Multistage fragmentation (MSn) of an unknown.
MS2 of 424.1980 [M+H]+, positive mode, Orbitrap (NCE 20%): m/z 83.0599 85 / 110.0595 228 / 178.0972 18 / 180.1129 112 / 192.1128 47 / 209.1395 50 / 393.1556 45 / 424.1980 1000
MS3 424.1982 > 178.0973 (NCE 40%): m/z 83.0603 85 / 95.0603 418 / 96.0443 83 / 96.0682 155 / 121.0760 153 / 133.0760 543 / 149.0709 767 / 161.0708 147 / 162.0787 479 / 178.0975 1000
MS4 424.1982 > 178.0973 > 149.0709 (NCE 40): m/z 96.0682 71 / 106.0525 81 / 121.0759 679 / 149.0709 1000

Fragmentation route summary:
C22H26N5O4+ -(C13H14N2O3)-> C9H12N3O+ -(CH3N)-> C8H9N2O+
Identify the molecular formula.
C22H25N5O4
Molecular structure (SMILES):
CN1C(=O)CC(CNC(=O)CCCN2C(=O)c3ccccc3C2=O)C1c1nccn1C
